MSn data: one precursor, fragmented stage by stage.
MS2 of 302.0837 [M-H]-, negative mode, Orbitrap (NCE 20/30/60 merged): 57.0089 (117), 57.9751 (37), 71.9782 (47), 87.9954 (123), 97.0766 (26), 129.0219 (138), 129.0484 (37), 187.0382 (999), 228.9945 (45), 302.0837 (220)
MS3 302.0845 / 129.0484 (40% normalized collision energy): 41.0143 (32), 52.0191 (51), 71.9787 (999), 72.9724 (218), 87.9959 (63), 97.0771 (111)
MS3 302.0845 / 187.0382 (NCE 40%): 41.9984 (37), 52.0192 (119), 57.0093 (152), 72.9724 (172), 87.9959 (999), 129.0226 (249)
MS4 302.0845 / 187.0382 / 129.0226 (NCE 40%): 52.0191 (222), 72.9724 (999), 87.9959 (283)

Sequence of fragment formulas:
C11H17ClN5OS-, minus C6H8ClN3O gives C5H9N2S-
C11H17ClN5OS-, minus C5H9NS gives C6H8ClN4O-, minus CH2N2O gives C5H6ClN2-
FORMULA	C11H18ClN5OS
SMILES	CCCCNC(=S)NNC(=O)c1c(Cl)c(C)nn1C
